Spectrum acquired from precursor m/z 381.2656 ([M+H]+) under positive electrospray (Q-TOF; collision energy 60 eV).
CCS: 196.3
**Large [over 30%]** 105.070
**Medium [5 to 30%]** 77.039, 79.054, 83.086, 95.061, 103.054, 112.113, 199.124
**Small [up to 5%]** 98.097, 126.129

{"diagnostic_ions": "77.039 = phenyl", "formula": "C23H32N4O", "groups": "amide; tertiary amine; benzene ring; imidazole", "smiles": "CC(C(=O)NC1CCCCC1)N1CCc2c(ncn2CCc2ccccc2)C1"}
